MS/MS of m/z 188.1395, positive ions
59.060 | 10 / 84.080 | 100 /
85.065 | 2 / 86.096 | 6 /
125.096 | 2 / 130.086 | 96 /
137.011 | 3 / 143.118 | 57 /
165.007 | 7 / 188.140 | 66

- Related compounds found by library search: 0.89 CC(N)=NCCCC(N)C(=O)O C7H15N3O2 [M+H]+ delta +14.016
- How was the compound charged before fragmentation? [M+H]+
- Formulas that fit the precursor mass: C8H17N3O2 (+0.8 ppm)
- Candidate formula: C8H17N3O2
- What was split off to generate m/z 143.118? CH3NO
- So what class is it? Amino acids, peptides, and analogues
- Name: (2S)-2-amino-6-(ethanimidoylamino)hexanoic acid
- Tentative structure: CC(N)=NCCCCC(N)C(=O)O
- MS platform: Orbitrap ID-X
- CE: NCE 20
